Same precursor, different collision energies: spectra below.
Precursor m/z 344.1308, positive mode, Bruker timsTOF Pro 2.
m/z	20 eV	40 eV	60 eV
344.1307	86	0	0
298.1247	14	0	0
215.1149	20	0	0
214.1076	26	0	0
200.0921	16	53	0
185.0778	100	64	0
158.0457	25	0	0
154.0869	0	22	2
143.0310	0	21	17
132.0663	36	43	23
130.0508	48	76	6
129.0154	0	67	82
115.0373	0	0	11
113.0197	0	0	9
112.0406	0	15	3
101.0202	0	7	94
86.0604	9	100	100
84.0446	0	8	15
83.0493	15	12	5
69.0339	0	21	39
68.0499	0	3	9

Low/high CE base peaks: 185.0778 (C10H11F2O+) / 86.0604 (C4H8NO+).
Determine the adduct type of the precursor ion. [M+H]+
Predicted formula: C16H19F2NO5
Any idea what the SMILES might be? CC(C)C(Oc1ccc(F)cc1F)C(=O)N1CCOC(C(=O)O)C1
Compound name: 4-[2-(2,4-difluorophenoxy)-3-methylbutanoyl]morpholine-2-carboxylic acid
